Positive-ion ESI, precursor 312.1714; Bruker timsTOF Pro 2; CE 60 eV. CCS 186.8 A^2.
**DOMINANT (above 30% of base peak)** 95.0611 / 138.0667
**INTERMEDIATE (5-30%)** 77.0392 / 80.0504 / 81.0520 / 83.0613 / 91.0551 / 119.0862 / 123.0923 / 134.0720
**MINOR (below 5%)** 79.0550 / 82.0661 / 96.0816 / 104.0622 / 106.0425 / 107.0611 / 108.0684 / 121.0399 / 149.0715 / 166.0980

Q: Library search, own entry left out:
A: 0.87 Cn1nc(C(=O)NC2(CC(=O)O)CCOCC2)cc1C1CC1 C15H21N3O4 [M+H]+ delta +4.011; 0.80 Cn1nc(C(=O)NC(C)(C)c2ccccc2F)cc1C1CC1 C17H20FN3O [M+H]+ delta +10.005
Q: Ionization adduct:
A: [M+H]+
Q: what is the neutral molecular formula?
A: C18H21N3O2
Q: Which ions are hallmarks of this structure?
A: 91.0551 = benzyl/tropylium; 77.0392 = phenyl
Q: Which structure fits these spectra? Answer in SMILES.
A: Cc1ccc2c(c1C)OCC2NC(=O)c1cc(C2CC2)nn1C
Q: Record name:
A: 3-cyclopropyl-N-(6,7-dimethyl-2,3-dihydro-1-benzofuran-3-yl)-1-methyl-1H-pyrazole-5-carboxamide
